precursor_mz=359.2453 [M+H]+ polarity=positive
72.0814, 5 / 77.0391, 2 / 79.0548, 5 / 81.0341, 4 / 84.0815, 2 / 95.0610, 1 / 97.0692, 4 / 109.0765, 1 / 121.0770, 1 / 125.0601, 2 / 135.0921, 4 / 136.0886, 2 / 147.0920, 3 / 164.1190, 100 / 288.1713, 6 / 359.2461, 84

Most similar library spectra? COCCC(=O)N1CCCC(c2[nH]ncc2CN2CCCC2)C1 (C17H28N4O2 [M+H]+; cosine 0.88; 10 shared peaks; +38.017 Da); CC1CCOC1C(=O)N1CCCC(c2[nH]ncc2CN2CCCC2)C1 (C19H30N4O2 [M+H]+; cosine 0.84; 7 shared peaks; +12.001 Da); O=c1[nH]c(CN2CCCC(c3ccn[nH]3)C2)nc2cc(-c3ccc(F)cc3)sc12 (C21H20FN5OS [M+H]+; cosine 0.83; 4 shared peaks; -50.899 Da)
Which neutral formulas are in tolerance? C19H35ClN2O2 (-1.9 ppm), C20H30N4O2 (+3.2 ppm), C17H31F5N2 (-7.6 ppm); 21 CHNOPSFCl formulas within 10 ppm
Formula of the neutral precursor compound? C20H30N4O2
Report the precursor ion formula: C20H31N4O2+
Determine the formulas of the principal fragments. 288.1713 C16H22N3O2+, 164.1190 C9H14N3+, 135.0921 C8H11N2+, 81.0341 C5H5O+, 79.0548 C6H7+, 72.0814 C4H10N+
functional_groups: amide, tertiary amine, piperidine, pyrrolidine, pyrazole
Inferred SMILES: O=C(C1CC2CCC1O2)N1CCCC(c2[nH]ncc2CN2CCCC2)C1
MS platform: Bruker timsTOF Pro 2
CE: 20/40/60 eV combined
Collision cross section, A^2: 179.4
